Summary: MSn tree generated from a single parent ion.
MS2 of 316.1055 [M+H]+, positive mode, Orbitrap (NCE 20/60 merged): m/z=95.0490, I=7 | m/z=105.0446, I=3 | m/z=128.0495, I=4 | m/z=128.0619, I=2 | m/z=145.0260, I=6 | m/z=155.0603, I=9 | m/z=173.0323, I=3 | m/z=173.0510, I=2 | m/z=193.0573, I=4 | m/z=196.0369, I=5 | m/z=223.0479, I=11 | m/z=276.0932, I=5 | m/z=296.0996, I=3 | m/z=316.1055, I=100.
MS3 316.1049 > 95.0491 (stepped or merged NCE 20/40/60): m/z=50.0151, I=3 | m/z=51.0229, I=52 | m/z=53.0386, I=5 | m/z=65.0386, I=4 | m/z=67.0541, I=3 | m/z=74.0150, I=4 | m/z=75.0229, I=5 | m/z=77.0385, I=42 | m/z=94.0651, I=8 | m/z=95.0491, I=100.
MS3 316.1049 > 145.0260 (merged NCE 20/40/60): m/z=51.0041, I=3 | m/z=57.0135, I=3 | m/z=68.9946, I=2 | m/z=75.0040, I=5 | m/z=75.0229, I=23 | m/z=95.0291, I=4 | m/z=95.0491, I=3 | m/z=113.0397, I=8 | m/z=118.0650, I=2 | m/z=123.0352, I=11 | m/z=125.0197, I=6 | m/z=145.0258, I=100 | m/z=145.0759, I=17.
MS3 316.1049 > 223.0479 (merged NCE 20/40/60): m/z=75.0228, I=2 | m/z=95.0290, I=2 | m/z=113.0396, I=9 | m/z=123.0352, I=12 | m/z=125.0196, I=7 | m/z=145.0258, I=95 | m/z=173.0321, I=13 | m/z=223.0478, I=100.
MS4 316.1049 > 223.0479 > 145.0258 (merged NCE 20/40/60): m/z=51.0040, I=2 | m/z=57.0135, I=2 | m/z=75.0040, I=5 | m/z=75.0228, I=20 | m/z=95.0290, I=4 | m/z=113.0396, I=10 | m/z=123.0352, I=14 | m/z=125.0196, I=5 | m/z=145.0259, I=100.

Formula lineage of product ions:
C17H13F3N3+ -(C10H9N3)-> C7H4F3+
C17H13F3N3+ -(C6H7N)-> C11H6F3N2+ -(C4H2N2)-> C7H4F3+
- Chemical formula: C17H12F3N3
- Output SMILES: FC(F)(F)c1cccc(Nc2ccc(-c3ccccc3)nn2)c1
